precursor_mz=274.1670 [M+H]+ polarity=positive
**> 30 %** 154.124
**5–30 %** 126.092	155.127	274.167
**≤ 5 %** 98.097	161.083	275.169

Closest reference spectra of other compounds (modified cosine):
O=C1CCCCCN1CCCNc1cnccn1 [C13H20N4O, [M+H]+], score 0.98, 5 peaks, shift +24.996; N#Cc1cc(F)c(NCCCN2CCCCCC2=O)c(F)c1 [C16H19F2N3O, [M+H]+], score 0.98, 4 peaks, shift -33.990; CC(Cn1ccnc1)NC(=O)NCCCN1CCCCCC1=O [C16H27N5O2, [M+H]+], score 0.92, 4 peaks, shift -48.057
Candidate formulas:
C11H20FN5O2 (-1.4 ppm), C6H21ClFN9 (+1.7 ppm), C14H19N5O (+2.8 ppm), C12H24N3O2P (-3.3 ppm), C13H23NO5 (+7.7 ppm); 10 CHNOPSFCl formulas within 10 ppm
Candidate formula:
C14H19N5O
What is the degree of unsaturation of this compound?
8
What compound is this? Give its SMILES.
N#Cc1nccnc1NCCCN1CCCCCC1=O
Which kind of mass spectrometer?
Bruker timsTOF Pro 2
CE:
20 eV
Collision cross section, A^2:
165.2
